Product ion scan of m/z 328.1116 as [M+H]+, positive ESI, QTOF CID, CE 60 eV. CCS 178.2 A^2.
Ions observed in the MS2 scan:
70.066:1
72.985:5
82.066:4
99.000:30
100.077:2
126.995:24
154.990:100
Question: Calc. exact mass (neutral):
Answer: 327.1037
Question: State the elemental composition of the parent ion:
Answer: C16H20ClFNO3+
Question: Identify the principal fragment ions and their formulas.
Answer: 126.995 C6H4ClO+; 99.000 C5H4Cl+; 82.066 C5H8N+
Question: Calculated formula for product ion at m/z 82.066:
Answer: C5H8N+
Question: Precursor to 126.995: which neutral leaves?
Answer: C10H16FNO2
Question: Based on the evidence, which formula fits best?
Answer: C16H19ClFNO3
Question: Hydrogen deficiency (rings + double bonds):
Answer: 7
Question: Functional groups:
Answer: amide, alcohol, benzene ring, pyrrolidine, aryl chloride
Question: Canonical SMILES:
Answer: O=C(c1ccc(OC2CCC2)cc1Cl)N1CCC(F)(CO)C1
